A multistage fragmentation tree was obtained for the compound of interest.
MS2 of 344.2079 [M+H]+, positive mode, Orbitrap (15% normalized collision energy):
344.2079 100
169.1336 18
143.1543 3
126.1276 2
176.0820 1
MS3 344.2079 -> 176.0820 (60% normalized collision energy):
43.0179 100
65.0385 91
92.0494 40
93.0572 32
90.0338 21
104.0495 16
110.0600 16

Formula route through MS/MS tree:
C18H26N5O2+ -(C9H16N2O)-> C9H10N3O+
Which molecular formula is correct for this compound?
C18H25N5O2
SMILES:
Cc1nc(-c2cccc(NC(=O)NCCC3CCN(C)CC3)c2)no1
